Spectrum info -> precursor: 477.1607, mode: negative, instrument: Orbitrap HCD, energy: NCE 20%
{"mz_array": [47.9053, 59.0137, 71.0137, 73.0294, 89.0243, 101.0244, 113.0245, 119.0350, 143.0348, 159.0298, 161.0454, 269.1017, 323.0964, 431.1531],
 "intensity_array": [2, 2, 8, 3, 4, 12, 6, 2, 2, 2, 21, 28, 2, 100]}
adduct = [M+HCOO]-
neutral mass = 432.1632
precursor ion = C20H29O13-
fragments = 269.1017 C13H17O6-, 161.0454 C6H9O5-, 113.0245 C5H5O3-, 101.0244 C4H5O3-, 71.0137 C3H3O2-
diagnostic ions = 113.0245 = hexuronic-acid or hexose ring fragment, 59.0137 = acetate or sugar cross-ring ion
formula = C19H28O11
rdbe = 6
class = Carbohydrates and carbohydrate conjugates
groups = alcohol; glycoside; benzene ring
smiles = OCC1OC(OCC2OC(OCc3ccccc3)C(O)C(O)C2O)C(O)C(O)C1O
name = Benzyl gentiobioside
reported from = Prunus persica, Prunus cerasus
